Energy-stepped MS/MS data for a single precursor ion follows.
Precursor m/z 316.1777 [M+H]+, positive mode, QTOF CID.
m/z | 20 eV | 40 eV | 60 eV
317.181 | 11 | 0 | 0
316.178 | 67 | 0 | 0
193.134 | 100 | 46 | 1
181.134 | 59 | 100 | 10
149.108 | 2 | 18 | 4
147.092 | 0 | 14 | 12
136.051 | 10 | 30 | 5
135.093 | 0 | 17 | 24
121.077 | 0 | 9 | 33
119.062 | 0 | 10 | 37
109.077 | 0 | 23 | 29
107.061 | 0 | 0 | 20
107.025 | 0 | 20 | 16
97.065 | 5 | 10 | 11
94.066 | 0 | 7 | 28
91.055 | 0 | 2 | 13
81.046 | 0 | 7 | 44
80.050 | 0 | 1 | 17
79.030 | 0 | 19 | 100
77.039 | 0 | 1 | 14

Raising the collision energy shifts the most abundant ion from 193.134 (C11H17N2O+) to 79.030 (C4H3N2+).
{"fragments": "193.134 C11H17N2O+; 181.134 C10H17N2O+; 149.108 C9H13N2+; 147.092 C9H11N2+; 136.051 C6H6N3O+; 135.093 C8H11N2+; 121.077 C7H9N2+; 119.062 C7H7N2+", "formula": "C16H21N5O2", "smiles": "CCn1nccc1C1OCCCC1CNC(=O)c1ccncn1", "name": "N-{[(2R,3S)-2-(1-ethyl-1H-pyrazol-5-yl)oxan-3-yl]methyl}pyrimidine-4-carboxamide"}
